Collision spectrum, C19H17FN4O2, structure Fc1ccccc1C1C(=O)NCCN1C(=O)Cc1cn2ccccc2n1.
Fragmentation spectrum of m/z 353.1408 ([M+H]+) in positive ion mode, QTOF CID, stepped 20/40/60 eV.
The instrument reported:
strong (>30%): 131.0608 [C8H7N2+] 159.0560 353.1412 [C19H18FN4O2+]
medium (5-30%): 105.0450 [C6H5N2+]
weak (<5%): 78.0336 109.0448 [C7H6F+] 124.0561 [C7H7FN+] 158.0714 [C9H8N3+] 201.1138 [C11H13N4+] 202.0978 [C11H12N3O+]
